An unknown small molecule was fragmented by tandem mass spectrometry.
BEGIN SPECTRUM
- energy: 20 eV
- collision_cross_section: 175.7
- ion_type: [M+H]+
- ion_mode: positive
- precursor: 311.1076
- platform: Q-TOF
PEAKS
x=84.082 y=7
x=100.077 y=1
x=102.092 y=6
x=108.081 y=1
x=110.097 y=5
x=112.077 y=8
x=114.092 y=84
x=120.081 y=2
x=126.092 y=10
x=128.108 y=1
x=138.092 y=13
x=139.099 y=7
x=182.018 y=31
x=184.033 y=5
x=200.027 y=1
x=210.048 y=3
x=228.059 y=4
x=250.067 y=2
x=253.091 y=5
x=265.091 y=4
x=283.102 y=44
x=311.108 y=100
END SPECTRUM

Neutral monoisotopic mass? 310.0997. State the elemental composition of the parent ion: C14H17ClFN4O+. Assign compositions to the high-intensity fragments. 114.092 C6H12NO+, 112.077 C6H10NO+, 102.092 C5H12NO+, 84.082 C5H10N+. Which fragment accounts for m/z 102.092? C5H12NO+. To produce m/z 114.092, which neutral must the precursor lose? C8H5ClFN3. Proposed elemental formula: C14H16ClFN4O. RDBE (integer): 8. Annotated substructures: alcohol; tertiary amine; benzene ring; pyrrolidine; aryl fluoride; aryl chloride. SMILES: OCC1CCCN1Cc1cn(-c2cc(F)cc(Cl)c2)nn1.
